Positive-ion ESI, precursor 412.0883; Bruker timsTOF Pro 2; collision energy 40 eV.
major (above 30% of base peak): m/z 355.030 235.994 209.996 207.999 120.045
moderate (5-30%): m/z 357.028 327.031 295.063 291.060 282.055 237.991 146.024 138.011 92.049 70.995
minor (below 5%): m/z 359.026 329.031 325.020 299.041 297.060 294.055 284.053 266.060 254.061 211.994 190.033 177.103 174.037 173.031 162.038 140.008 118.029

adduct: [M+H]+
formula: C21H18ClN3O2S
smiles: O=C(Cc1csc(-c2ccccc2Cl)n1)Nc1cccc(C(=O)NC2CC2)c1
